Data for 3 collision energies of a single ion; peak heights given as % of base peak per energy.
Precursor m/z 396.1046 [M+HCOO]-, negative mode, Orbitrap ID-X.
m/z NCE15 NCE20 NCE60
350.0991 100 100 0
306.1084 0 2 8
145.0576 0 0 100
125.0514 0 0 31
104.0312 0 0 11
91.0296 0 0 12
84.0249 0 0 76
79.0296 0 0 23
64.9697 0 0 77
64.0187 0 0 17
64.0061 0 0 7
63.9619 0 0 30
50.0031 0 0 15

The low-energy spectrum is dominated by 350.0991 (C13H18F2N3O4S-), the high-energy spectrum by 145.0576 (C6H7F2N2-).
Q: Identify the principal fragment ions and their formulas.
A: 350.0991 C13H18F2N3O4S-; 145.0576 C6H7F2N2-; 125.0514 C6H6FN2-; 91.0296 C5H3N2-; 64.9697 HO2S-; 63.9619 O2S-
Q: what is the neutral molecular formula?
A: C13H19F2N3O4S
Q: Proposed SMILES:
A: Cc1nn(C)c(S(=O)(=O)N2CCCC(CC(=O)O)C2)c1C(F)F
